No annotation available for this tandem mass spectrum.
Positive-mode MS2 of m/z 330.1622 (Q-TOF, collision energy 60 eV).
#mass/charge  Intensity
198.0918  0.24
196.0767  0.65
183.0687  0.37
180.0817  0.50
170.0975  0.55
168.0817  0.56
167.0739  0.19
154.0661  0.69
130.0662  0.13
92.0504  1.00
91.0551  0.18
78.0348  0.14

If [M+H]+ is correct, the neutral compound is 330.1622 - 1.0073 = 329.1549 Da.
41 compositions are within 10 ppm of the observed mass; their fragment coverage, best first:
C20H24ClNO +0.9 ppm, 100%
C18H20FN3O2 +2.9 ppm, 100%
C21H19N3O +6.4 ppm, 100%
Coverage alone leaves C18H20FN3O2 and C21H19N3O tied. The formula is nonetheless C18H20FN3O2 (+2.9 ppm, RDBE 10).
Product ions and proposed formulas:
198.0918 C13H12NO+, loss of C5H9FN2O
180.0817 C10H11FNO+, loss of C8H10N2O
168.0817 C9H11FNO+, loss of C9H10N2O
167.0739 C9H10FNO+, loss of C9H11N2O
130.0662 C6H9FNO+, loss of C12H12N2O
Matched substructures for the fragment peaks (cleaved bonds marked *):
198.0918 *Cc1cccc(OCc2ccccn2)c1
130.0662 *CN1CC(F)CC1C(*)=O
The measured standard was (2S,4R)-4-fluoro-1-({3-[(pyridin-2-yl)methoxy]phenyl}methyl)pyrrolidine-2-carboxamide (C18H20FN3O2), SMILES NC(=O)C1CC(F)CN1Cc1cccc(OCc2ccccn2)c1.
